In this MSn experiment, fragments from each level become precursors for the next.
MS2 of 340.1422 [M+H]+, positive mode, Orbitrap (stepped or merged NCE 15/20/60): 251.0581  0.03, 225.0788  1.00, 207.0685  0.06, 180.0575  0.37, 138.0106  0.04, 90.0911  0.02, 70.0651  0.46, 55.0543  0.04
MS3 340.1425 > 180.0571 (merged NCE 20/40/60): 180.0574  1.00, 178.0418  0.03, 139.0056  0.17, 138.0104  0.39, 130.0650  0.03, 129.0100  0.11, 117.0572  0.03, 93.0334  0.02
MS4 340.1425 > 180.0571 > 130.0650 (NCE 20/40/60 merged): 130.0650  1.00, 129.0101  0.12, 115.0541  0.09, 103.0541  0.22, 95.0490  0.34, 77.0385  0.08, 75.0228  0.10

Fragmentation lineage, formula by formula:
C16H23ClN3O3+ -(C6H12N2O3)-> C10H11ClN+ -(CH3Cl)-> C9H8N+
formula: C16H22ClN3O3
smiles: CCC(CO)NC(=O)NC1CCCN(c2ccccc2Cl)C1=O
